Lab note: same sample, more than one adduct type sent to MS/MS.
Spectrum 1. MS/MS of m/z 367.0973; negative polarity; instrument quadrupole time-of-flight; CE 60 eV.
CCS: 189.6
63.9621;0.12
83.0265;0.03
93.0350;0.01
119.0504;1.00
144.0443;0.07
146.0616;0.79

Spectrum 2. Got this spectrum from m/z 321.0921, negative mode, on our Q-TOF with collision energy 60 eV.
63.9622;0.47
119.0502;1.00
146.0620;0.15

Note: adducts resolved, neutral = 322.0991 from 367.0973 as [M+HCOO]-, 322.0994 from 321.0921 as [M-H]-.
formula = C15H18N2O4S
fragments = from the [M-H]- precursor, 146.0620 C9H8NO-, 119.0502 C8H7O-, 63.9622 O2S-
name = 1-[(1-benzofuran-2-yl)methyl]-3-[(1,1-dioxo-1lambda6-thiolan-3-yl)methyl]urea
smiles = C(NC(=O)NCc1cc2ccccc2o1)C1CCS(=O)(=O)C1
